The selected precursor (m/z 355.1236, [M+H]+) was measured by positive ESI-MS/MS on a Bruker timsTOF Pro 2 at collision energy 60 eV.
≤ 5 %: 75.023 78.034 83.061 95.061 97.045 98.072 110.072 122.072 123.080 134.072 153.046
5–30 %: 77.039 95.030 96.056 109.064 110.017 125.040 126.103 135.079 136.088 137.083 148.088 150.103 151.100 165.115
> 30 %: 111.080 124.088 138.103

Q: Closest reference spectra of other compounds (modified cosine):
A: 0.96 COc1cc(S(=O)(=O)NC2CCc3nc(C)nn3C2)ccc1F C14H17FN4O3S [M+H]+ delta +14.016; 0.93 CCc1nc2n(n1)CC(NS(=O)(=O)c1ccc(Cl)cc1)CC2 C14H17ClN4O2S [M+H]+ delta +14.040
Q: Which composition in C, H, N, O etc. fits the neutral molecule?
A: C15H19FN4O3S
Q: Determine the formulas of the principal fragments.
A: 125.040 C7H6FO+, 96.056 C4H6N3+, 95.030 C6H4F+
Q: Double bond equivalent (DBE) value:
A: 8
Q: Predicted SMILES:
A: CCc1nc2n(n1)CC(NS(=O)(=O)c1ccc(F)c(OC)c1)CC2
